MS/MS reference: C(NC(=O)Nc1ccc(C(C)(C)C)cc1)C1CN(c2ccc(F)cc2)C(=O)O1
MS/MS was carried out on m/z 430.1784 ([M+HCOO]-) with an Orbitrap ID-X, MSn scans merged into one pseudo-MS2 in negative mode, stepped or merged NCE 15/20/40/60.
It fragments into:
41.9983/45 [CNO-];44.0140/5 [CH2NO-];44.9976/12 [CHO2-];110.0408/38 [C6H5FN-];134.0411/6 [C8H5FN-];148.1124/39 [C10H14N-]
164.0515/11 [C9H7FNO-];165.0826/3 [C9H10FN2-];173.1078/6 [C11H13N2-];191.0621/5 [C10H8FN2O-];209.0721/36;229.1340/4 [C14H17N2O-]
340.1819/100 [C20H23FN3O-];384.1722/11 [C21H23FN3O3-];430.1777/7
